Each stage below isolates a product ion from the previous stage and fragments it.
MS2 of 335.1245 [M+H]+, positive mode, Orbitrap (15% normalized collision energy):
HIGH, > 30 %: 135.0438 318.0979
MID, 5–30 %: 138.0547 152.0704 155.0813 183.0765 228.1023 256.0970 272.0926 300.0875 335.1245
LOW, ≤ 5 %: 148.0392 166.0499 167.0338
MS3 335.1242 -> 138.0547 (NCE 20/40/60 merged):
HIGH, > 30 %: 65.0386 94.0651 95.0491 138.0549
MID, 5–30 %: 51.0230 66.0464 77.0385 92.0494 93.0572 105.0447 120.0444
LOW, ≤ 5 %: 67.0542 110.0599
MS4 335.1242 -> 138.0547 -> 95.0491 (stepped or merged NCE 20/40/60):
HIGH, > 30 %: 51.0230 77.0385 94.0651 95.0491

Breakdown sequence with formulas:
C16H19N2O6+ -(C9H11NO4)-> C7H8NO2+ -(CHNO)-> C6H7O+
Q: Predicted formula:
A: C16H18N2O6
Q: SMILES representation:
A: O=C(O)C1(N)CC(NC(=O)c2cccc(OC)c2)C2C(C(=O)O)C21
